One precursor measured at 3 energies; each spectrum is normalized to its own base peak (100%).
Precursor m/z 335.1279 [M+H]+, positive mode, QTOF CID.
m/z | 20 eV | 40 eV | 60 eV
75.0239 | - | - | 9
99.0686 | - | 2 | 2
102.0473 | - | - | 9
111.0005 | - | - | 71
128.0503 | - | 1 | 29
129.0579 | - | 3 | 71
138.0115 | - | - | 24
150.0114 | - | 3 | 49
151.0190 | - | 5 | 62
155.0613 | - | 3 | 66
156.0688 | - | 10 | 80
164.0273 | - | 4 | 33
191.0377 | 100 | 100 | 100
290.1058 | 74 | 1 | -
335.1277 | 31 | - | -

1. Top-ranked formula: C16H19ClN4O2
2. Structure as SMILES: CC1OCCN(Cc2ccn(-c3ccc(Cl)cc3)n2)C1C(N)=O
3. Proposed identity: (2R,3S)-4-{[1-(4-chlorophenyl)-1H-pyrazol-3-yl]methyl}-2-methylmorpholine-3-carboxamide
